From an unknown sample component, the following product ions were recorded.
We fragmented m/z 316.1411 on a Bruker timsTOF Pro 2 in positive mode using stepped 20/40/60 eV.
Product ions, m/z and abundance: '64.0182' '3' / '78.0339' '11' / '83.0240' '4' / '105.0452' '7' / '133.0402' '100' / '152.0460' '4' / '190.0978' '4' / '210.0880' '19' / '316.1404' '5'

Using [M+H]+, the arithmetic 316.1411 - 1.0073 gives 315.1338 Da for M.
Tolerance 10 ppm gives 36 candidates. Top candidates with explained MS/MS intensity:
C12H18FN5O4 -1.5 ppm, 100%
C15H17N5O3 +2.2 ppm, 100%
C13H22N3O4P -3.1 ppm, 100%
C10H18ClN9O +4.9 ppm, 100%
Both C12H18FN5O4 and C15H17N5O3 rationalize the MS/MS pattern to the same extent, and the correct formula is C15H17N5O3 (+2.2 ppm, RDBE 10).
Taking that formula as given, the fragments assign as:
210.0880 C9H12N3O3+, loss of C6H6N2
190.0978 C10H12N3O+, loss of C5H6N2O2
152.0460 C6H6N3O2+, loss of C9H12N2O
133.0402 C7H5N2O+, loss of C8H13N3O2
105.0452 C6H5N2+, loss of C9H13N3O3
83.0240 C3H3N2O+, loss of C12H15N3O2
78.0339 C5H4N+, loss of C10H14N4O3
Matched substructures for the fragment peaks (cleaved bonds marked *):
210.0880 *C(=O)N1CC(C)OC(c2nc(C)no2)C1
190.0978 *C(C)CN(*)C(=O)c1ccc(C#N)n1C
133.0402 *C(=O)c1ccc(C#N)n1C
105.0452 *c1ccc(C#N)n1C
Compound: Cc1noc(C2CN(C(=O)c3ccc(C#N)n3C)CC(C)O2)n1; Formula: C15H17N5O3
